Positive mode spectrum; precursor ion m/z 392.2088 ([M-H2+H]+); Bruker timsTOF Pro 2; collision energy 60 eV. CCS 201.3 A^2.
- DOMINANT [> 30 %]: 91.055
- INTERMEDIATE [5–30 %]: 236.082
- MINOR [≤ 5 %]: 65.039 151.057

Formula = C22H27N5O2
Fragments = 236.082 C14H10N3O+, 91.055 C7H7+, 65.039 C5H5+
Diagnostic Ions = 91.055 = benzyl/tropylium
Groups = amide; tertiary amine; benzene ring; pyridine; pyrazole
Name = 1-benzyl-N-{[4-(dimethylamino)oxan-4-yl]methyl}-1H-pyrazolo[3,4-b]pyridine-5-carboxamide
Smiles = CN(C)C1(CNC(=O)c2cnc3c(cnn3Cc3ccccc3)c2)CCOCC1
